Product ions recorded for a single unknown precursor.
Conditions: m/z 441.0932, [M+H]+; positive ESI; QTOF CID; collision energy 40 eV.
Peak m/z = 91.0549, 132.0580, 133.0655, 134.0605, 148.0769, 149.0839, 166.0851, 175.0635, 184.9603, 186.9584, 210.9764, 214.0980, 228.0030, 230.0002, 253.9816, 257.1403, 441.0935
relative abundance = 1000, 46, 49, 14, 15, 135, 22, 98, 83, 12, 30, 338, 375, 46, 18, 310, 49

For [M+H]+ the neutral molecule weighs 441.0932 - 1.0073 = 440.0859.
Allowing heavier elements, C21H21BrN4O2 fits at +2.6 ppm (RDBE 13).
Main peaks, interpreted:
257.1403 C14H17N4O+, loss of C7H5BrO
228.0030 C9H11BrNO+, loss of C12H11N3O
214.0980 C12H12N3O+, loss of C9H10BrNO
184.9603 C7H6BrO+, loss of C14H16N4O
149.0839 C7H9N4+, loss of C14H13BrO2
133.0655 C9H9O+, loss of C12H13BrN4O
91.0549 C7H7+, loss of C14H15BrN4O2; benzyl/tropylium
Substructures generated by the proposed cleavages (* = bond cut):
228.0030 *N1CCOc2c(Br)cccc2C1
214.0980 *C(=O)Nc1cc(C)n(Cc2ccccc2)n1
91.0549 *Cc1ccccc1
These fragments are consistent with N-(1-benzyl-5-methyl-1H-pyrazol-3-yl)-9-bromo-2,3,4,5-tetrahydro-1,4-benzoxazepine-4-carboxamide, C21H21BrN4O2 (c1ccc2c(c1Br)OCCN(C(=O)Nc1cc(C)n(Cc3ccccc3)n1)C2).
